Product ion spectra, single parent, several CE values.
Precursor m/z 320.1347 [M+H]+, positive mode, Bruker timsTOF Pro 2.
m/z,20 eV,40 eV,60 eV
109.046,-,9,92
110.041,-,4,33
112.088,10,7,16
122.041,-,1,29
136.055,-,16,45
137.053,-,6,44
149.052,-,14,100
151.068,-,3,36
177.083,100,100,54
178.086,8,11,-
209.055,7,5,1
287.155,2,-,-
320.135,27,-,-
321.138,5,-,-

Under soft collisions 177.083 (C10H10FN2+) leads; under hard collisions 149.052 (C8H6FN2+) leads.
{"fragments": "177.083 C10H10FN2+; 151.068 C8H8FN2+; 149.052 C8H6FN2+; 112.088 C5H10N3+; 109.046 C7H6F+", "formula": "C15H18FN5S", "smiles": "CCc1nnc(SCc2nc3c(F)cccc3n2CC)n1C"}
